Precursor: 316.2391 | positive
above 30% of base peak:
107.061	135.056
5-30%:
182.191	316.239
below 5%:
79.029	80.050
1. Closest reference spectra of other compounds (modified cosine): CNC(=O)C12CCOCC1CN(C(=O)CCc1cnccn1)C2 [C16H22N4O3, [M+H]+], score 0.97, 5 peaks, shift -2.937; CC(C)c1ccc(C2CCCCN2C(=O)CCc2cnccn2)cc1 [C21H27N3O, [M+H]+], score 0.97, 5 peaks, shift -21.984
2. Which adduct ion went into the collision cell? [M+H]+
3. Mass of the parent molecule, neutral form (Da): 315.2311
4. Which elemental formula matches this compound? C19H29N3O
5. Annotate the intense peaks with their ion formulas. 182.191 C12H24N+; 135.056 C7H7N2O+; 107.061 C6H7N2+
6. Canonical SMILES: O=C(CCc1cnccn1)N1CCCC1CCC1CCCCC1
7. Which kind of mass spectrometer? Bruker timsTOF Pro 2
8. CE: 20/40/60 eV combined
9. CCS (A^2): 185.7
